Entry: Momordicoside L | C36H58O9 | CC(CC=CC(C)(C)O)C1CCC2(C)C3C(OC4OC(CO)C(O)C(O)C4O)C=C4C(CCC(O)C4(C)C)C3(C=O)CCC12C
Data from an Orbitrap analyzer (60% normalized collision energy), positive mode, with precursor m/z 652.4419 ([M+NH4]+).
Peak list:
Ion m/z & Height & annotation \\
67.0540 & 49 & C5H7+ \\
81.0696 & 71 & C6H9+ \\
93.0697 & 49 & C7H9+ \\
95.0852 & 71 & C7H11+ \\
105.0696 & 65 & C8H9+ \\
107.0853 & 68 & C8H11+ \\
109.1010 & 90 & C8H13+ \\
119.0853 & 100 & C9H11+ \\
121.1010 & 52 & C9H13+ \\
131.0854 & 42 & C10H11+ \\
133.1010 & 50 & C10H13+ \\
145.1011 & 64 & C11H13+ \\
157.1011 & 47 & C12H13+ \\
159.1167 & 45 & C12H15+ \\
171.1169 & 41 & C13H15+ \\
187.1483 & 39 & C14H19+ \\
